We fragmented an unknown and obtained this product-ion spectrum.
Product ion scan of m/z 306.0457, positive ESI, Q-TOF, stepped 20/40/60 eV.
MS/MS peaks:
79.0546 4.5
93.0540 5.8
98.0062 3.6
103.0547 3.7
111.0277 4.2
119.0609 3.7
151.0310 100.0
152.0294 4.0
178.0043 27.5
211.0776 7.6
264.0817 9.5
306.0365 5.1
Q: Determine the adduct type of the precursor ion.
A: [M+Na]+
Q: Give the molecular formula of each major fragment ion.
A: 178.0043 C5H5N3NaOS+; 151.0310 C5H8N2NaS+; 98.0062 C4H4NS+
Q: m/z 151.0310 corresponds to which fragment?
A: C5H8N2NaS+
Q: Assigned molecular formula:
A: C10H13N5OS2
Q: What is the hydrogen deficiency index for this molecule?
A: 7
Q: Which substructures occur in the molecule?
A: urea, thiazole
Q: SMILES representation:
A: CCc1nnc(NC(=O)N(C)Cc2cscn2)s1
